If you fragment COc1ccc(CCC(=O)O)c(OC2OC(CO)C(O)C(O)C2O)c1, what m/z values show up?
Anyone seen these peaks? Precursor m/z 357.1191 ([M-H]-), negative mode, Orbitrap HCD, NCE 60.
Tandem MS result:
41.0032 [0.03] = C2HO-; 121.0294 [0.14] = C7H5O2-; 136.0529 [1.00] = C8H8O2-; 149.0608 [0.03] = C9H9O2-; 151.0763 [0.86] = C9H11O2-; 162.0321 [0.04] = C9H6O3-; 177.0554 [0.10] = C10H9O3-; 195.0657 [0.04] = C10H11O4-
